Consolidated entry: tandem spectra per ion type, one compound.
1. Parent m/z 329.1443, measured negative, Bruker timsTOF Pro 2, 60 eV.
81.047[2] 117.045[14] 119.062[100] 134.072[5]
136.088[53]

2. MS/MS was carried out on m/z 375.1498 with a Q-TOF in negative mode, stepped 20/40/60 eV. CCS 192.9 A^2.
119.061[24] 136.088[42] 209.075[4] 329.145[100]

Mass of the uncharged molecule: 330.1516 from 329.1443 as [M-H]-, 330.1516 from 375.1498 as [M+HCOO]-.
FORMULA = C17H22N4OS
FRAGMENTS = from the [M-H]- precursor, 136.088 C7H10N3-, 134.072 C7H8N3-, 119.062 C7H7N2-, 117.045 C7H5N2-
SMILES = CSc1ccccc1C(C)NC(=O)NC1CCCc2cn[nH]c21
